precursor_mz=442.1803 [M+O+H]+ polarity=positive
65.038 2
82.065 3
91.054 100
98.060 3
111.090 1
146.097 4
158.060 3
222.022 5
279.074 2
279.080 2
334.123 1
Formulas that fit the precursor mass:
C23H27N3O3S (+1.9 ppm), C19H31F3NO2PS (+3.7 ppm), C24H28NO4P (+5.9 ppm), C18H36NO4PS2 (-9.9 ppm); 136 CHNOPSFCl formulas within 10 ppm
Formula:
C23H27N3O3S
Which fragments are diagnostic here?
91.054 = benzyl/tropylium
Structure, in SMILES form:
Cc1nc(-c2ccc(S(=O)(=O)N(C)C3CCN(Cc4ccccc4)CC3)cc2)co1
Which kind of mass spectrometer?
Bruker timsTOF Pro 2
Energy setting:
40 eV
Collision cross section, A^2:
211.0
